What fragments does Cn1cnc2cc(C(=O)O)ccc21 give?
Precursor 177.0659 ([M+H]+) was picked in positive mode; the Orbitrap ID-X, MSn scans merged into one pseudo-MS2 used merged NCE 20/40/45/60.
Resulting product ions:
+++ [over 30%]: m/z 63.023, 65.038, 92.049, 131.060, 133.076, 177.066
++ [5 to 30%]: m/z 51.023, 90.034, 104.049, 132.068, 159.055
